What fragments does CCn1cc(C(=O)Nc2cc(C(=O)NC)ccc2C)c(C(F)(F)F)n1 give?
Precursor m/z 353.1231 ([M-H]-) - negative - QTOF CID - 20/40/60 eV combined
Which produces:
(189.0669, 1000) [C10H9N2O2-],
(353.1233, 701) [C16H16F3N4O2-],
(163.0492, 546) [C6H6F3N2-],
(132.0459, 303) [C8H6NO-],
(106.0040, 160),
(123.0368, 99) [C6H4FN2-],
(134.0098, 43) [C4HF3N2-],
(148.0261, 22) [C5H3F3N2-]
CCS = 186.0
